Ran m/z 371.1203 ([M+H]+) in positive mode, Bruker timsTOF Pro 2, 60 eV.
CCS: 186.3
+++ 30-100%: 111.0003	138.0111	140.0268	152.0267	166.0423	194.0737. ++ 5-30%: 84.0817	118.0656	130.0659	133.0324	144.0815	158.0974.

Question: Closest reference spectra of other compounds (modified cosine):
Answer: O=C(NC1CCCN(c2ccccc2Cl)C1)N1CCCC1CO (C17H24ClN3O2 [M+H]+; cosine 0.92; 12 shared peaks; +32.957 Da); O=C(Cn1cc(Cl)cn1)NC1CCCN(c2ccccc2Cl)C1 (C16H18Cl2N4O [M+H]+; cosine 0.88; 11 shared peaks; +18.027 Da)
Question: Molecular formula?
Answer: C17H23ClN2O3S
Question: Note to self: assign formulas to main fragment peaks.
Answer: 194.0737 C11H13ClN+, 140.0268 C7H7ClN+, 138.0111 C7H5ClN+
Question: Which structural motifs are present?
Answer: amide; sulfone; aniline nitrogen; benzene ring; piperidine; aryl chloride
Question: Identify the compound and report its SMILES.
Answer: O=C(NC1CCCN(c2ccccc2Cl)C1)C1CCS(=O)(=O)CC1
